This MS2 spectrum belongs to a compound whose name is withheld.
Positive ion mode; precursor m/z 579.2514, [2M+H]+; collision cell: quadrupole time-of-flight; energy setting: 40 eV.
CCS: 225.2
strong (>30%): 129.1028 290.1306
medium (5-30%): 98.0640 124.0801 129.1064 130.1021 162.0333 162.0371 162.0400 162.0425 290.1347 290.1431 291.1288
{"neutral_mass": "289.1227", "fragments": "129.1028 C6H13N2O+", "formula": "C15H16FN3O2", "smiles": "CNC(=O)C1CCN(C(=O)c2c[nH]c3cccc(F)c23)C1"}
